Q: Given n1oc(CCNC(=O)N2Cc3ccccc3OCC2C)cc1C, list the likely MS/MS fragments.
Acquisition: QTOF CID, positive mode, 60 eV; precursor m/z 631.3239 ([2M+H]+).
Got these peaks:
68.0153 / 20, 70.0653 / 27, 101.0689 / 47, 107.0493 / 26, 110.0600 / 48, 113.0691 / 23, 119.0833 / 38, 135.0801 / 50, 147.0805 / 113, 153.0671 / 70
164.1072 / 999, 190.0869 / 38, 210.1234 / 107, 219.1114 / 22
